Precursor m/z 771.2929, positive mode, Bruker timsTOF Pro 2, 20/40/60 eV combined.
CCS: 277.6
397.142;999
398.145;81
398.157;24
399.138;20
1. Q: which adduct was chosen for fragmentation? [2M+Na]+
2. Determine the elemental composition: C19H23ClN4O2
